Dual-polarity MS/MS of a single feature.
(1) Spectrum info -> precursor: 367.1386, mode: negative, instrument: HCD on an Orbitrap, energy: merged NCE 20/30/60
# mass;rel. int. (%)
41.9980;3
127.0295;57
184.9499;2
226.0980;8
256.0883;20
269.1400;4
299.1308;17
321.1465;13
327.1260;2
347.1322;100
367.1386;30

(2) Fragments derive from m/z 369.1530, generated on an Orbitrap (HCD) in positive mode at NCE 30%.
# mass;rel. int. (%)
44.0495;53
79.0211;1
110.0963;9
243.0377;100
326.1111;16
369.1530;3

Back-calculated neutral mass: 368.1459 from 367.1386 as [M-H]-, 368.1457 from 369.1530 as [M+H]+.
Deduce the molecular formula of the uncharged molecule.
C17H19F3N4O2
Annotated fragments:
from the [M+H]+ precursor, 326.1111 C15H15F3N3O2+; 243.0377 C10H6F3N2O2+; 110.0963 C7H12N+; 44.0495 C2H6N+
Please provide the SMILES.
CN1CC=C(CNC(=O)c2ccc3c(c2)[nH]c(=O)n3CC(F)(F)F)CC1
